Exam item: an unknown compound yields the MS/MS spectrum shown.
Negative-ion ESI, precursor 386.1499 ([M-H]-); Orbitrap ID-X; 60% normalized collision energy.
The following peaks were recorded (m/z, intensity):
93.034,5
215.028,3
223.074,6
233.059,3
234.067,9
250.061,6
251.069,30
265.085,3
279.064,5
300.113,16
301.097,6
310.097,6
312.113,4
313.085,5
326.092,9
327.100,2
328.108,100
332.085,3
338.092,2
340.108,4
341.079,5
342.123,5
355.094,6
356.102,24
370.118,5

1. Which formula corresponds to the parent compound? C23H21N3O3
2. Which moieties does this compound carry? methoxy; aniline nitrogen; benzene ring; pyrimidine
3. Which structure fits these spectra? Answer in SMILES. COc1cc2ncnc(Nc3ccc(Oc4ccccc4)cc3C)c2cc1OC
4. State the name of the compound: APS-2-79
